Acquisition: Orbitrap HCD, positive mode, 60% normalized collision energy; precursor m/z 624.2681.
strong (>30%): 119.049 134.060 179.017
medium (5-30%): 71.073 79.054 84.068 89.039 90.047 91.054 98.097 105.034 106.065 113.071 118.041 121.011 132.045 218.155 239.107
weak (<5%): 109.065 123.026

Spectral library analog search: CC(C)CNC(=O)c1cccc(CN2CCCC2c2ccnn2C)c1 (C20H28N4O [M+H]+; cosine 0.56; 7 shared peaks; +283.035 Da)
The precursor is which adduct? [M+H]+
Empirical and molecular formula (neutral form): C32H41N5O4S2
State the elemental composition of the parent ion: C32H42N5O4S2+
What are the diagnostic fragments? 105.034 = benzoyl; 91.054 = benzyl/tropylium
What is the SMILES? COc1cc(C)c(Sc2cnc(NC(=O)c3ccc(CNC(C)C(C)(C)C)cc3)s2)cc1C(=O)N1CCN(C(C)=O)CC1
